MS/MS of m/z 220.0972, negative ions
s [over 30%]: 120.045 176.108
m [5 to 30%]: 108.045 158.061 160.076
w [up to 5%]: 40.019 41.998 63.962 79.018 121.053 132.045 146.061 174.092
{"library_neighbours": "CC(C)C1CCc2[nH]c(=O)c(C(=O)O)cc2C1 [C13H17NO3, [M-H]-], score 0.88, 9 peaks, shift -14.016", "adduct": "[M-H]-", "candidate_formulas": "C7H16ClN5O (+0.6 ppm), C6H16N5O2P (+1.4 ppm), C10H17F2NS (-2.3 ppm), C12H15NO3 (-3.2 ppm)", "formula": "C12H15NO3", "fragments": "176.108 C11H14NO-, 160.076 C10H10NO-, 158.061 C10H8NO-, 120.045 C7H6NO-, 108.045 C6H6NO-", "smiles": "c1(C(=O)O)cc2c([nH]c1=O)CCC(C)(C)C2", "instrument": "Orbitrap ID-X", "collision_energy": "60% (normalized)"}
